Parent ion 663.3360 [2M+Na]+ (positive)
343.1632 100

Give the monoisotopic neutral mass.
320.1736
What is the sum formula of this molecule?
C17H24N2O4
What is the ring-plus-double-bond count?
7
MS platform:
Bruker timsTOF Pro 2
Energy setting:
20 eV
Collision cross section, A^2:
253.3
